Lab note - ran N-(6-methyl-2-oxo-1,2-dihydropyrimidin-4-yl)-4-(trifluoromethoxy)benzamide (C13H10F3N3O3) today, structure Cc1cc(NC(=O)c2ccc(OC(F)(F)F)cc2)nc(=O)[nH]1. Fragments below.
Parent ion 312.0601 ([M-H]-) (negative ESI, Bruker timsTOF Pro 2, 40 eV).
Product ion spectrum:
strong (>30%): 229.024 269.055
medium (5-30%): 81.046 84.991 204.028 228.028
weak (<5%): 160.028 186.017 312.061
Collision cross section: 166.8
